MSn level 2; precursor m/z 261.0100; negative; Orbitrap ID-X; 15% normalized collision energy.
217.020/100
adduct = [M-H]-
formula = C7H4F6N2O2
smiles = Cn1nc(C(F)(F)F)c(C(=O)O)c1C(F)(F)F
